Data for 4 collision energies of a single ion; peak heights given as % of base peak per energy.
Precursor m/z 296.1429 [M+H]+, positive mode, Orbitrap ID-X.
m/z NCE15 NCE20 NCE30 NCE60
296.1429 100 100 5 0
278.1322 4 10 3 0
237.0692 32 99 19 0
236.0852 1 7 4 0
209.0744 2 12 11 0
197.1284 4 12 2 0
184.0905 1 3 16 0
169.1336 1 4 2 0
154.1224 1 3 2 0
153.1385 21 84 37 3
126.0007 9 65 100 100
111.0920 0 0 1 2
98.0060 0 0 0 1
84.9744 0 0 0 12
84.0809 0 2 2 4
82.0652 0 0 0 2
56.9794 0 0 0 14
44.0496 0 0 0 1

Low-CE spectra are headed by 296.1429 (C14H22N3O2S+); high-CE spectra are headed by 126.0007 (C5H4NOS+).
{"fragments": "278.1322 C14H20N3OS+; 237.0692 C11H13N2O2S+; 209.0744 C10H13N2OS+; 197.1284 C10H17N2O2+; 153.1385 C9H17N2+; 126.0007 C5H4NOS+", "formula": "C14H21N3O2S", "smiles": "CCCNC(=O)C1CCCN(C(=O)c2csnc2C)C1", "name": "1-(3-methyl-1,2-thiazole-4-carbonyl)-N-propylpiperidine-3-carboxamide"}
